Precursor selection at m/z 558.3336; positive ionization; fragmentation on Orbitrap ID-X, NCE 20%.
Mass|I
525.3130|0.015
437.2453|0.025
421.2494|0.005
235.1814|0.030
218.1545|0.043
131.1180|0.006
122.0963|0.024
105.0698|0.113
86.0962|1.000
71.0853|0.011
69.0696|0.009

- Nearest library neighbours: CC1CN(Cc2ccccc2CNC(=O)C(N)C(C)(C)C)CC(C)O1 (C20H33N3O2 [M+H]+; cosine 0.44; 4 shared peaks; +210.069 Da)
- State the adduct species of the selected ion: [M+H]+
- Monoisotopic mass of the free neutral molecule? 557.3254
- What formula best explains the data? C34H43N3O4
- Going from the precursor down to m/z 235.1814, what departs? C20H21NO3
- Molecule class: Carboxylic acids and derivatives / Amino acids, peptides, and analogues
- Inferred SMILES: c1ccccc1-c1ccc(CCCC(CC(=O)NO)C(=O)NC(C(=O)NC(C)c2ccccc2)C(C)(C)C)cc1C
